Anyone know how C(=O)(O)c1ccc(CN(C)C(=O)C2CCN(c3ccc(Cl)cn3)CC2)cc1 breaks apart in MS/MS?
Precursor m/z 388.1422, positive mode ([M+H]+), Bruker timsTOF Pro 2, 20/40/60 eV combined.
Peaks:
141.0220	100 C6H6ClN2+
388.1429	96 C20H23ClN3O3+
223.0640	91 C11H12ClN2O+
195.0690	40 C10H12ClN2+
167.0377	22 C8H8ClN2+
135.0449	16 C8H7O2+
107.0498	13 C7H7O+
193.0535	12 C10H10ClN2+
Ion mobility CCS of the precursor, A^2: 196.2
